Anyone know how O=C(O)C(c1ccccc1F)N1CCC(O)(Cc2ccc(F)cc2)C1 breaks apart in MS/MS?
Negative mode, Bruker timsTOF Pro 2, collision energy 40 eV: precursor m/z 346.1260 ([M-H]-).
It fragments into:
- Tall (30-100%): 109.0468
- Medium (5-30%): 95.0301, 172.0769
- Short (0-5%): 116.0502, 154.0653
CCS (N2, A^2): 262.9
